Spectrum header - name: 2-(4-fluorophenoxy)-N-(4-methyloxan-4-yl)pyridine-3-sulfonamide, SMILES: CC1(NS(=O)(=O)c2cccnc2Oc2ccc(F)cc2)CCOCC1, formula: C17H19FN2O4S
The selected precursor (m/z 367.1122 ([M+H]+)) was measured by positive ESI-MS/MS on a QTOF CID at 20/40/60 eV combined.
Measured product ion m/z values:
**intense (> 30 %)** 367.1125 269.0398 252.0134 188.0515 133.0450
**moderate (5–30 %)** 160.0559 140.0500 126.0017 99.0803 98.0058
**faint (≤ 5 %)** 271.0419 176.0497 159.0492 158.0408 81.0698
Ion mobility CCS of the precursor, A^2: 184.7
